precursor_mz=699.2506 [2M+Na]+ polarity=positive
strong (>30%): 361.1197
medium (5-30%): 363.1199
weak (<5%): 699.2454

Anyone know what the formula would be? C16H22N2O4S
Hydrogen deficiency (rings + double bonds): 7
Which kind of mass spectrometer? Bruker timsTOF Pro 2
Which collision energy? 20 eV
CCS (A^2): 249.1
